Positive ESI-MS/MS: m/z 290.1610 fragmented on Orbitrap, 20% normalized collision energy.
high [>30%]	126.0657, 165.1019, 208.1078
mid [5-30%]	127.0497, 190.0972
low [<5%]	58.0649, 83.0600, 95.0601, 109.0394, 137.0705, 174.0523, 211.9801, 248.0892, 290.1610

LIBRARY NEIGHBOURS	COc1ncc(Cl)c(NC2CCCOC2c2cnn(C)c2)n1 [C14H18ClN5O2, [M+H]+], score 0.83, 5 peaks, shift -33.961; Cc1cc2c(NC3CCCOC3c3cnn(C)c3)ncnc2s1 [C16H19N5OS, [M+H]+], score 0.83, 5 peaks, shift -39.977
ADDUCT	[M+H]+
FORMULA	C14H19N5O2
GROUPS	amide, imidazole, pyrazole
SMILES	Cn1cnc(C(=O)NCC2(c3cnn(C)c3)CCCO2)c1
NAME	1-methyl-N-{[2-(1-methyl-1H-pyrazol-4-yl)oxolan-2-yl]methyl}-1H-imidazole-4-carboxamide
